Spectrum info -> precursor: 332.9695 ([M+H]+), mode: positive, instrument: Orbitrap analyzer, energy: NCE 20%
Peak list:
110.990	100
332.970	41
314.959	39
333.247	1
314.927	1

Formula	C14H9BrN2OS
Fragments	314.959 C14H8BrN2S+, 110.990 C5H3OS+
Smiles	O=C(Nc1ccc(Br)c2cccnc12)c1cccs1
